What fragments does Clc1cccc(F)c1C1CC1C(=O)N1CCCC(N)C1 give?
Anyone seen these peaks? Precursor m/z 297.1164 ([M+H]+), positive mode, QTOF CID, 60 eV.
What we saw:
**major** 133.046 [C9H6F+], 134.053 [C9H7F+], 143.007 [C7H5ClF+]
**moderate** 84.082 [C5H10N+], 162.048, 149.016
**minor** 107.030 [C7H4F+], 167.006 [C9H5ClF+]
